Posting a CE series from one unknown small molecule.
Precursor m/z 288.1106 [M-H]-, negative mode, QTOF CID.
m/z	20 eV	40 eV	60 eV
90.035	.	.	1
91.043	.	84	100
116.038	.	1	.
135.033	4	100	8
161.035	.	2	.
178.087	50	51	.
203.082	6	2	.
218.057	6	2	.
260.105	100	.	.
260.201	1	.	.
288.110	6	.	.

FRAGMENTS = 178.087 C10H12NO2-, 91.043 C6H5N-
FORMULA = C13H15N5O3
SMILES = c1cc(NC(=O)Cn2cnnn2)ccc1C(=O)OCCC
